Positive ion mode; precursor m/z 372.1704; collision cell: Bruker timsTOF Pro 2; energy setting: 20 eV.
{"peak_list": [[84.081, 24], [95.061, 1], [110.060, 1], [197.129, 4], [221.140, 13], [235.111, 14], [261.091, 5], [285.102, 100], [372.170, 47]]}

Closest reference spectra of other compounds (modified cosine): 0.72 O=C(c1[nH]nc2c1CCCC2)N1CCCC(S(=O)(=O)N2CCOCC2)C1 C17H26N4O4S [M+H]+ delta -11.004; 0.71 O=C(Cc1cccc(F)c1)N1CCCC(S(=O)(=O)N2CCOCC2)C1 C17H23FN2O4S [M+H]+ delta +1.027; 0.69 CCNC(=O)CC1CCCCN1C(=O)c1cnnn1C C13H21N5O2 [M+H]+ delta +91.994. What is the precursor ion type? [M+H]+. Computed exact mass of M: 371.1627. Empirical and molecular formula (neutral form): C15H25N5O4S. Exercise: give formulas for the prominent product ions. 285.102 C11H17N4O3S+; 261.091 C10H17N2O4S+; 235.111 C9H19N2O3S+; 221.140 C11H17N4O+; 84.081 C5H10N+. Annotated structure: O=C(NCCc1cn[nH]c1)N1CCCC(S(=O)(=O)N2CCOCC2)C1.
